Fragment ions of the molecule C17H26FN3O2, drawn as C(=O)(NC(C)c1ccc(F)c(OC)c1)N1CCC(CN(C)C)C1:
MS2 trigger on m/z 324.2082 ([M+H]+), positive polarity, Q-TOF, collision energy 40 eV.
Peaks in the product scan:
153.0718 → 100 = C9H10FO+ / 155.1188 → 58 = C8H15N2O+ / 138.0482 → 23 / 103.0546 → 10 = C8H7+ / 84.0810 → 8 = C5H10N+ / 124.1131 → 8 = C8H14N+ / 121.0448 → 5 = C8H6F+ / 123.0609 → 3 = C8H8F+ / 129.1390 → 3 = C7H17N2+ / 105.0700 → 3 = C8H9+ / 109.0455 → 3 = C7H6F+ / 172.1449 → 3 = C8H18N3O+ / 127.0869 → 3 = C6H11N2O+ / 133.0656 → 2 / 112.0757 → 2 = C6H10NO+
